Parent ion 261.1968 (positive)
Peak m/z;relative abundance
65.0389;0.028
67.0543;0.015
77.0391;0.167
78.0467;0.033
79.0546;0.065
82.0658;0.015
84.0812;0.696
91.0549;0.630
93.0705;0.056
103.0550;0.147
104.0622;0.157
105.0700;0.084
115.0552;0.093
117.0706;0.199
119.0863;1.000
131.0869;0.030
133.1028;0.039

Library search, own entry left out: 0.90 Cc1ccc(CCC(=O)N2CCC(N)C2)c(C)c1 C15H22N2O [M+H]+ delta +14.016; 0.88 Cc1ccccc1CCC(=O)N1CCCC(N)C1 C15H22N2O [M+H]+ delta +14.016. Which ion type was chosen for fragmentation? [M+H]+. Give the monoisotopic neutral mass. 260.1889. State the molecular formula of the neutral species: C16H24N2O. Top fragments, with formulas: 119.0863 C9H11+; 117.0706 C9H9+; 91.0549 C7H7+; 84.0812 C5H10N+; 77.0391 C6H5+. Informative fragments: 91.0549 = benzyl/tropylium, 84.0812 = tetrahydropyridinium (piperidine type), 77.0391 = phenyl. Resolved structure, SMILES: Cc1ccc(CCC(=O)NC2CCCNC2)c(C)c1. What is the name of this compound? 3-(2,4-dimethylphenyl)-N-(piperidin-3-yl)propanamide. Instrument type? Bruker timsTOF Pro 2. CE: 60 eV. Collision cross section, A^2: 163.6.
